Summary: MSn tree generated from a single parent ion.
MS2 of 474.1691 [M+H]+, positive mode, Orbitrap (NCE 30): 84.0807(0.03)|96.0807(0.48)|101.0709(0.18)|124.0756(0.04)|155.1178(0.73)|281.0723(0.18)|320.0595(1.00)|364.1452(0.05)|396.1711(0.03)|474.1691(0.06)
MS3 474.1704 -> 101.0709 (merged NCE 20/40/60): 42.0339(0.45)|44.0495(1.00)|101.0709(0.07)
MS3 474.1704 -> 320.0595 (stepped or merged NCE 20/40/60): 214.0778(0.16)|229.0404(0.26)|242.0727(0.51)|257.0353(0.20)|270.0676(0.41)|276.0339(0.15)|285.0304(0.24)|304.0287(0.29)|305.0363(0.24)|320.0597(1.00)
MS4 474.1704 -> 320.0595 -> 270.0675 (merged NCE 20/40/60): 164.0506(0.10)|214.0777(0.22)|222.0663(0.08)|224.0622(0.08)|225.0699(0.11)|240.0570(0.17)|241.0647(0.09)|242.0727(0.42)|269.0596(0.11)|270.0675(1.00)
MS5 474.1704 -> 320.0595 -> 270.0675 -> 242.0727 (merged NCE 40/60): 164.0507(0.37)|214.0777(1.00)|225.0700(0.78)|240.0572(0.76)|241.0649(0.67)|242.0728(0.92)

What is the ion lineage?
C23H26ClFN5O3+ -(C19H17ClFN3O2)-> C4H9N2O+
C23H26ClFN5O3+ -(C8H14N2O)-> C15H12ClFN3O2+ -(CH3Cl)-> C14H9FN3O2+ -(CO)-> C13H9FN3O+
formula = C23H25ClFN5O3
class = Organic acids and derivatives > Carboxylic acids and derivatives > Amino acids, peptides, and analogues
smiles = CNC(=O)CN1CCC(Oc2cc3c(Nc4cccc(Cl)c4F)ncnc3cc2OC)CC1
name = Sapitinib
